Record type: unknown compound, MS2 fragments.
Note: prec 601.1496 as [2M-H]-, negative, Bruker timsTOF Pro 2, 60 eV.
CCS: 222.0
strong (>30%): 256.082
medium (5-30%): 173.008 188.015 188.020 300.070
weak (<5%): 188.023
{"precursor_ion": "C26H31F2N2O8S2-", "formula": "C13H16FNO4S", "rdbe": "6", "smiles": "Cc1cc(S(=O)(=O)N2CCC(C)(C(=O)O)C2)ccc1F", "name": "1-(4-fluoro-3-methylbenzenesulfonyl)-3-methylpyrrolidine-3-carboxylic acid"}
